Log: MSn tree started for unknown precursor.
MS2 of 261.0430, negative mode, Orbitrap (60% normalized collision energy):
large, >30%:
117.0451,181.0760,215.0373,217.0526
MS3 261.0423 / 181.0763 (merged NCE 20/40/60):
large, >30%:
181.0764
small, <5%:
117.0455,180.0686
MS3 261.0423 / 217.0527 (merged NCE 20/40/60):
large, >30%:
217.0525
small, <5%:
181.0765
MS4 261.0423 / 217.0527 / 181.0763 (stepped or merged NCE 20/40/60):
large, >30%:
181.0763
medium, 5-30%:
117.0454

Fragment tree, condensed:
C13H10ClN2O2-, minus CHClO2 gives C12H9N2-
C13H10ClN2O2-, minus CO2 gives C12H10ClN2-, minus ClH gives C12H9N2-
{"adduct": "[M-H]-", "formula": "C13H11ClN2O2", "class": "Pyridinecarboxylic acids and derivatives", "smiles": "Cc1c(Cl)cccc1Nc1ncccc1C(=O)O", "name": "Clonixin"}
